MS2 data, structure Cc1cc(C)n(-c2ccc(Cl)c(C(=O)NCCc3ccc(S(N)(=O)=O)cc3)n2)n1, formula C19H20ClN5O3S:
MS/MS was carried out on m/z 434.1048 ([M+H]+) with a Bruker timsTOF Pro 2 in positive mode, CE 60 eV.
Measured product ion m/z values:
TALL (> 30 %)	171.080
MEDIUM (5–30 %)	206.048 [C10H9ClN3+] / 170.072 [C10H8N3+]
SHORT (≤ 5 %)	156.056 [C9H6N3+] / 120.081 [C8H10N+] / 103.055 [C8H7+]
CCS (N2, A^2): 189.2
